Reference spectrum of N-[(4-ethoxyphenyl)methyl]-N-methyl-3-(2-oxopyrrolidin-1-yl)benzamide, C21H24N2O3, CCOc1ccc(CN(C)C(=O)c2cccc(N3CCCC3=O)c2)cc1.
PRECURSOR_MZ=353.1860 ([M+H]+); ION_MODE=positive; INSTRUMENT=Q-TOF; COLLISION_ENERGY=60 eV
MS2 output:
107.050: 1.000 [C7H7O+] | 77.039: 0.135 [C6H5+] | 160.077: 0.040 [C10H10NO+] | 79.054: 0.037 [C6H7+]
CCS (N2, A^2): 192.0
